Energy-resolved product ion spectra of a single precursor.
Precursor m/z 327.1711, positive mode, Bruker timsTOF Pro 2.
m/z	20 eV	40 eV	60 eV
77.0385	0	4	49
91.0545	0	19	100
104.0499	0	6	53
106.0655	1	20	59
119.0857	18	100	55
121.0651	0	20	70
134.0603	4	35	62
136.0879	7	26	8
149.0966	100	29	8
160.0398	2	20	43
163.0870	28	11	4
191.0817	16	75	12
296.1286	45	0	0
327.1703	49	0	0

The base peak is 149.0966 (C10H13O+) when the collision energy is low and 91.0545 (C7H7+) when it is high.
- Which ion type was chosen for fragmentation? [M+H]+
- Give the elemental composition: C19H22N2O3
- Any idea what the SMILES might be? CNC(=O)c1cccc(NC(=O)COc2c(C)ccc(C)c2C)c1
